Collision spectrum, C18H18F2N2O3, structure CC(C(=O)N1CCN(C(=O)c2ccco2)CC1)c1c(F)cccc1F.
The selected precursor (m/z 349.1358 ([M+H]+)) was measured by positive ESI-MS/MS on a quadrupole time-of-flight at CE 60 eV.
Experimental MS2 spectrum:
74.015:2[C6H2+] 75.023:13[C6H3+] 95.014:100 101.039:86 115.036:3[C6H5F2+] 121.046:56 129.046:6 138.056:10 141.052:50[C8H7F2+] 164.072:3
CCS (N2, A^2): 177.4
